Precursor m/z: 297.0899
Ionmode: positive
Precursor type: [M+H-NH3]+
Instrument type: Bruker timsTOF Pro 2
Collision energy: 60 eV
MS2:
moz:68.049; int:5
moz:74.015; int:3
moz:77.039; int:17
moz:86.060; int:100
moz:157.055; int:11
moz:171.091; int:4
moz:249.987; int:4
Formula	C13H19N3O4S
Smiles	NC(=O)CCCNC(=O)NCCS(=O)(=O)c1ccccc1
